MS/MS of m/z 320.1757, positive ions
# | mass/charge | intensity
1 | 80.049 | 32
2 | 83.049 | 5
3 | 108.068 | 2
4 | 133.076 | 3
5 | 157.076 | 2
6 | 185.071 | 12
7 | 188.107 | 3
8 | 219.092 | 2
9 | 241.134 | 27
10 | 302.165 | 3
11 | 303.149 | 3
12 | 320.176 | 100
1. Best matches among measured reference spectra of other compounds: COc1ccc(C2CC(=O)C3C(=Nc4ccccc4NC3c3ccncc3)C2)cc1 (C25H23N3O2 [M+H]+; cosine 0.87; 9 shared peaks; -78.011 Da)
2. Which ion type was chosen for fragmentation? [M+H]+
3. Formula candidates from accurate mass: C20H21N3O (-0.1 ppm), C9H24ClF2N7O (-4.6 ppm), C13H18FN9 (+4.7 ppm); 11 CHNOPSFCl formulas within 5 ppm
4. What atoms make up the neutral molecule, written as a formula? C20H21N3O
5. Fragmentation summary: 241.134 C15H17N2O+, 185.071 C11H9N2O+, 133.076 C8H9N2+, 83.049 C5H7O+, 80.049 C5H6N+
6. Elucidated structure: CC1(C)CC(=O)C2=C(C1)Nc1ccccc1NC2c1ccccn1
7. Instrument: Orbitrap ID-X
8. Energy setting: merged NCE 20/45/60
